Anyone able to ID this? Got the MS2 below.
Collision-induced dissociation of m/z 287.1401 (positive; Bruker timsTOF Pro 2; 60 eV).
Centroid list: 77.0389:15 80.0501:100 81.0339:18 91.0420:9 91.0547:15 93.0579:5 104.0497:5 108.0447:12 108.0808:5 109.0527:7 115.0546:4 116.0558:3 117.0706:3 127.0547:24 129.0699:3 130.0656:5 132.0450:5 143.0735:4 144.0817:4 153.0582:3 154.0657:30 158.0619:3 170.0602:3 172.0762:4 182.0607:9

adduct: [M+H]+
formula: C16H18N2O3
rdbe: 9
smiles: CCOc1cccc(COc2ccccc2C(=O)NC)n1
